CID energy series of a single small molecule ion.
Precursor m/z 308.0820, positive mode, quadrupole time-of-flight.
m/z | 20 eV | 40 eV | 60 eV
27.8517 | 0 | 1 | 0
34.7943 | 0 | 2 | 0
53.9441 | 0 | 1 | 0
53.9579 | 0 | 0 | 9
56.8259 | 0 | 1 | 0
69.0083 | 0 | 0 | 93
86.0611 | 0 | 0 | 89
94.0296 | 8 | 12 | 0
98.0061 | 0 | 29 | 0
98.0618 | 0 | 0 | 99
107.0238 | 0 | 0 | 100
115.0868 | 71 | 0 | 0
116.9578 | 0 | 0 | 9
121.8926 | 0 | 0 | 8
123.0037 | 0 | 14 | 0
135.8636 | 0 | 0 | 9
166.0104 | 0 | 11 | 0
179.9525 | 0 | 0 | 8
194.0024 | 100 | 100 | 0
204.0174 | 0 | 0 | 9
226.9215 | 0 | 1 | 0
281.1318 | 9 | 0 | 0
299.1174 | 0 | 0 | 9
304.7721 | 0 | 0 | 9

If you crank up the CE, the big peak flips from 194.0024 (C7H4N3O2S+) to 107.0238 (C5H3N2O+).
{"adduct": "[M+H]+", "fragments": "194.0024 C7H4N3O2S+; 115.0868 C5H11N2O+; 107.0238 C5H3N2O+; 98.0618 C5H8NO+; 94.0296 C5H4NO+; 86.0611 C4H8NO+; 69.0083 C2HN2O+", "formula": "C12H13N5O3S", "smiles": "NC(=O)C1CCN(C(=O)Nc2nnc(-c3ccco3)s2)C1"}
